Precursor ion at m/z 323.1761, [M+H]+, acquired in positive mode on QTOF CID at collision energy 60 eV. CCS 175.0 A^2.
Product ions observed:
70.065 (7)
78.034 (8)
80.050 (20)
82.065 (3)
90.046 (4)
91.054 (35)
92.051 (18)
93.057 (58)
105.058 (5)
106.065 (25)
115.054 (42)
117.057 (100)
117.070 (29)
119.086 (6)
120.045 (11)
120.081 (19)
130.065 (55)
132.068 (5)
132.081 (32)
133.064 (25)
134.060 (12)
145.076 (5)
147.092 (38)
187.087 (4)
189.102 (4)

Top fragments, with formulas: 147.092 C9H11N2+; 132.081 C9H10N+; 130.065 C9H8N+; 117.070 C9H9+; 117.057 C8H7N+; 115.054 C9H7+; 93.057 C6H7N+; 91.054 C7H7+. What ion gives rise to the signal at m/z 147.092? C9H11N2+. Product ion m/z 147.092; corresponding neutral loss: C11H12O2. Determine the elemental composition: C20H22N2O2. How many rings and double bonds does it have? 11. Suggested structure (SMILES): O=C(COc1ccc2c(c1)CCC2)N1CCCC1c1ccccn1.
